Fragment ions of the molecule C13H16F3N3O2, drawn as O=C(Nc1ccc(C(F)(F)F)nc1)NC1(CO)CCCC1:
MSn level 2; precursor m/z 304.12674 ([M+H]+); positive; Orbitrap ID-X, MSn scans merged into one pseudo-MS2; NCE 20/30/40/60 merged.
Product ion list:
```text
304.12698; 18 (C13H17F3N3O2+)
189.02711; 86 (C7H4F3N2O+)
187.03150; 50
169.02091; 6 (C7H3F2N2O+)
163.04779; 50 (C6H6F3N2+)
143.04155; 100 (C6H5F2N2+)
141.02590; 8 (C6H3F2N2+)
137.03456; 28
119.02400; 7 (C6H3N2O+)
116.10700; 31 (C6H14NO+)
111.05530; 12 (C5H7N2O+)
82.02870; 8 (C4H4NO+)
```
